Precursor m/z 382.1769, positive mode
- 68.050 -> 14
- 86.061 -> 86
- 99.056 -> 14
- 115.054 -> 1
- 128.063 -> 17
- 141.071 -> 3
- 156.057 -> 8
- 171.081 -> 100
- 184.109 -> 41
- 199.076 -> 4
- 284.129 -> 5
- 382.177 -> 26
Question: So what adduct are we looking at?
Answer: [M+H]+
Question: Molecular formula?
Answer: C21H23N3O4
Question: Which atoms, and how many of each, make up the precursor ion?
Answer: C21H24N3O4+
Question: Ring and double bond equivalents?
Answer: 12
Question: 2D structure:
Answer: CCc1nnc(C2CC(O)CN2C(=O)Cc2cccc3ccc(OC)cc23)o1
Question: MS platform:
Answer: Bruker timsTOF Pro 2
Question: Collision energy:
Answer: stepped 20/40/60 eV
Question: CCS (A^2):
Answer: 183.5
